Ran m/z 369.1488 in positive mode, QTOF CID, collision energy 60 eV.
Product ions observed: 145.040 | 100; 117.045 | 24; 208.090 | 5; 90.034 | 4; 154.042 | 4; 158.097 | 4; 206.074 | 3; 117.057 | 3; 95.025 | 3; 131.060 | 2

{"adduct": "[M+H]+", "formula": "C20H21ClN4O", "smiles": "Cc1ccc(Cl)cc1N1CCC(CNC(=O)c2c[nH]c3cccnc23)C1"}
